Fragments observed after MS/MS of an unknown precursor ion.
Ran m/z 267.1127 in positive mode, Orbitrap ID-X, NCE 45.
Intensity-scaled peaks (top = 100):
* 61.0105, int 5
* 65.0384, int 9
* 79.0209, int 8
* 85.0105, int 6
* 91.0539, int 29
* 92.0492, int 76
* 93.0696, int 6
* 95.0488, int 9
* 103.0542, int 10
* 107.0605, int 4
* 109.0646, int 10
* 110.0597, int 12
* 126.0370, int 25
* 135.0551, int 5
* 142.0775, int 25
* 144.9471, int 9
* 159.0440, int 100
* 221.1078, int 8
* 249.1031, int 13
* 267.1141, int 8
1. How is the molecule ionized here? [M+H]+
2. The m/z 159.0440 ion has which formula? C10H7O2+
3. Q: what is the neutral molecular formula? C16H14N2O2
4. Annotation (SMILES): c1cc(C)c2oc(C(=O)NCc3cccnc3)cc2c1
